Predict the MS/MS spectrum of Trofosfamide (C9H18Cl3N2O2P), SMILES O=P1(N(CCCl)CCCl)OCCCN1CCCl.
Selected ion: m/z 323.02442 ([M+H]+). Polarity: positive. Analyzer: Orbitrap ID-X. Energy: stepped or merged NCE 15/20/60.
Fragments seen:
Minor [up to 5%]	118.04173, 127.96619, 136.01581, 141.98195, 294.99379
Moderate [5 to 30%]	56.04930, 116.95015, 120.05739, 140.00285, 182.01350, 200.02405
Major [over 30%]	62.99939, 92.02598, 106.04181, 153.98197, 323.02467
